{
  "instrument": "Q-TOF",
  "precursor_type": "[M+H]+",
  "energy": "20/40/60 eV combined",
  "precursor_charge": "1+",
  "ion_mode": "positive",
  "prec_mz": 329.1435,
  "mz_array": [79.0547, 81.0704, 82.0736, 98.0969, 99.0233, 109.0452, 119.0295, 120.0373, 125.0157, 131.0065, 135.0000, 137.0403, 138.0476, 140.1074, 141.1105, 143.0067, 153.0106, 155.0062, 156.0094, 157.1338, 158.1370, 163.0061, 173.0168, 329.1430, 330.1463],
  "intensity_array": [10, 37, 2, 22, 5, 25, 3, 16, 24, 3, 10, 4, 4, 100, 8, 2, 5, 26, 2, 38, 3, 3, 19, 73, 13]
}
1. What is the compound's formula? C16H22ClFN2O2
2. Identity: N-(4-{[1-(4-chloro-3-fluorophenyl)-2-hydroxyethyl]amino}cyclohexyl)acetamide
3. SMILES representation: CC(=O)NC1CCC(NC(CO)c2ccc(Cl)c(F)c2)CC1
